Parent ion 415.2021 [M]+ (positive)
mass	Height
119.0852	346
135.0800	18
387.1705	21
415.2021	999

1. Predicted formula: C26H27N2O3+
2. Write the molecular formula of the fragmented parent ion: C26H27N2O3+
3. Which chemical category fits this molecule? Benzopyrans / 1-benzopyrans
4. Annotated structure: CCOC(=O)c1ccccc1-c1c2ccc(=[N+](C)C)cc-2oc2cc(N(C)C)ccc12
5. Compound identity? tetramethylrhodamine ethyl ester(1+)
6. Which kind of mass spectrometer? Orbitrap ID-X
7. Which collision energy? 20% (normalized)
